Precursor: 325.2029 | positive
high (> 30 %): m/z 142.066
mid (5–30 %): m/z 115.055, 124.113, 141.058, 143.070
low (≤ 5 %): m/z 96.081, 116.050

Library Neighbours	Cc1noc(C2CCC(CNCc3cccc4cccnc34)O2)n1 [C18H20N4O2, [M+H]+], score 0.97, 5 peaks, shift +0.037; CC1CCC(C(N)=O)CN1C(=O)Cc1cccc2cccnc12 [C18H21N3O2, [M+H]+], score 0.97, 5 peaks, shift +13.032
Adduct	[M+H]+
Formula	C19H24N4O
Fragments	142.066 C10H8N+, 141.058 C10H7N+, 124.113 C8H14N+
Smiles	c1ccnc2c(CNC(=O)NC3CCN(C4CC4)CC3)cccc12
Instrument	Bruker timsTOF Pro 2
Collision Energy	60 eV
Ccs	178.0
